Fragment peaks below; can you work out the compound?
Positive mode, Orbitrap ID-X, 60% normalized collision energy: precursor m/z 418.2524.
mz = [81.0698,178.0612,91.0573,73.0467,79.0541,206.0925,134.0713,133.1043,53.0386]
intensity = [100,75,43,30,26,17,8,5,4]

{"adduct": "[M+H]+", "neutral_mass": "417.2448", "precursor_ion": "C22H36N3O3Si+", "formula": "C22H35N3O3Si", "rdbe": "8", "groups": "ester, aniline nitrogen, benzene ring, imidazole", "smiles": "CCOC(=O)c1ccc2c(c1)nc(N)n2C1CCC(O[Si](C)(C)C(C)(C)C)CC1"}
